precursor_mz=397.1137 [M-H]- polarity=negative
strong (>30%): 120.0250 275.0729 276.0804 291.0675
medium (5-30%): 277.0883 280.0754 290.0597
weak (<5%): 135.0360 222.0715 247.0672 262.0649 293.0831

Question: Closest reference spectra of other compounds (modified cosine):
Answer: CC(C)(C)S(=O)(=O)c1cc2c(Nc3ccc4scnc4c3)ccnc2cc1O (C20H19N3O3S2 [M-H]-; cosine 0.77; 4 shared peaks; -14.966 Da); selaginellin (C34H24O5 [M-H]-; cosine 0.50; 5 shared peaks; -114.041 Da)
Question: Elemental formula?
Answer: C20H19FN4O2S
Question: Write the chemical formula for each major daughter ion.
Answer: 277.0883 C16H10FN4-; 275.0729 C16H8FN4-; 120.0250 C7H3FN-
Question: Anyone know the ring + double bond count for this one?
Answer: 13
Question: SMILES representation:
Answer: CC(C)(C)S(=O)(=O)c1ccc2nccc(Nc3n[nH]c4ccc(F)cc34)c2c1
Question: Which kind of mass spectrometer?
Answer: Orbitrap ID-X
Question: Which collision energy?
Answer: NCE 60
